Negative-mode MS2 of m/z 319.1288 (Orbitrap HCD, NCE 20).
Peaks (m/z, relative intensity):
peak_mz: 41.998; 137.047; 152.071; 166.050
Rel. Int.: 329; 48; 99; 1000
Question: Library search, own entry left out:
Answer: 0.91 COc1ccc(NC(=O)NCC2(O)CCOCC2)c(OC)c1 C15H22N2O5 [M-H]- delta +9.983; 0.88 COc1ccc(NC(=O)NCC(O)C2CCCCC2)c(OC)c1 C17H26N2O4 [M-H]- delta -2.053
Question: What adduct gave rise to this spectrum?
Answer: [M-H]-
Question: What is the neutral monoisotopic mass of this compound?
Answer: 320.1372
Question: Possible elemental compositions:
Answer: C12H24F3O4P (-1.1 ppm), C16H20N2O5 (-3.6 ppm), C12H16F4N6 (-3.7 ppm), C12H21F5N2S (+4.7 ppm); 23 CHNOPSFCl formulas within 5 ppm
Question: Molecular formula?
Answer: C16H20N2O5
Question: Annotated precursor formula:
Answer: C16H19N2O5-
Question: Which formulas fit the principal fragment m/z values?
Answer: 166.050 C8H8NO3-; 152.071 C8H10NO2-; 41.998 CNO-
Question: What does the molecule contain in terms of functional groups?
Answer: alcohol, methoxy, urea, benzene ring, furan
Question: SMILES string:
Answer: COc1cccc(NC(=O)NCC(C)(O)c2ccco2)c1OC
